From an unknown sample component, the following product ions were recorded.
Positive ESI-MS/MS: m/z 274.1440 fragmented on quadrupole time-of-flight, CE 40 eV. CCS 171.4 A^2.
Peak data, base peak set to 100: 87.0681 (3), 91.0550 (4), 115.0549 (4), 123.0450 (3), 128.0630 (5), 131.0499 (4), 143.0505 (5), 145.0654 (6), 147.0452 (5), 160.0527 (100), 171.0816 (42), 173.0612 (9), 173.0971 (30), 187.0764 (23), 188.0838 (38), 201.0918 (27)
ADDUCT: [M+H]+
NEUTRAL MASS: 273.1365
PRECURSOR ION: C16H20NO3+
FRAGMENTS: 188.0838 C12H12O2+; 171.0816 C12H11O+; 160.0527 C10H8O2+
FORMULA: C16H19NO3
RDBE: 8
GROUPS: amide; benzene ring; furan
SMILES: CN(C)C(=O)COc1ccc2oc3c(c2c1)CCCC3
